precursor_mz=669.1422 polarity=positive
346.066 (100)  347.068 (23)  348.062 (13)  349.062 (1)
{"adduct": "[2M+Na]+", "formula": "C14H17N3O2S2", "instrument": "Bruker timsTOF Pro 2", "collision_energy": "20 eV", "ccs": "241.5"}
